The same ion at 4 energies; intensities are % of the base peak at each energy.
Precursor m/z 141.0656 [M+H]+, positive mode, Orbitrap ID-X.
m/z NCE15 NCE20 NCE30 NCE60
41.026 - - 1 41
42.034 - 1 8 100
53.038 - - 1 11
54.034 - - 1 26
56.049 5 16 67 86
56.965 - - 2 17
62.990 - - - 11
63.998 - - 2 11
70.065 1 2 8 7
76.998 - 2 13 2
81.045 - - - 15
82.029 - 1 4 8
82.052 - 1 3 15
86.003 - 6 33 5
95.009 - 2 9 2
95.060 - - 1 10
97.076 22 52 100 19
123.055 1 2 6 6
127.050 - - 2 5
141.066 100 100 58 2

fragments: 97.076 C5H9N2+, 95.060 C5H7N2+, 82.052 C4H6N2+, 81.045 C4H5N2+
formula: C6H8N2O2
smiles: Cc1cc(C(=O)O)n(C)n1
